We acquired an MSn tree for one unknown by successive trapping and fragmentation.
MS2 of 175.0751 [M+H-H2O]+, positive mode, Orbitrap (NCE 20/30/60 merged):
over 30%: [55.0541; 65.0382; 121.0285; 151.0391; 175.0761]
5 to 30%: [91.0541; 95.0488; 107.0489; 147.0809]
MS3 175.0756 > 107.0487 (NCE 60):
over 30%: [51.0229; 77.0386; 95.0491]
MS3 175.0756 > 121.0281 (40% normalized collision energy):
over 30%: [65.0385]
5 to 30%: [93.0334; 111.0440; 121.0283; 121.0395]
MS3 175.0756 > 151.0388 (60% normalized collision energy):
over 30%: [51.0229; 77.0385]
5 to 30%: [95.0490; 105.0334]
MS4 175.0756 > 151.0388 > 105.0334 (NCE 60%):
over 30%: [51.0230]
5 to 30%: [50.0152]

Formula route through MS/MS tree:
C11H11O2+ -(C4H4O)-> C7H7O+
C11H11O2+ -(C4H6)-> C7H5O2+
Question: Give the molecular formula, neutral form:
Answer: C11H12O3
Question: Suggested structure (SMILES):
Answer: O(c1ccccc1C(=O)O)C1CCC1
Question: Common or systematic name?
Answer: 2-cyclobutoxybenzoic acid
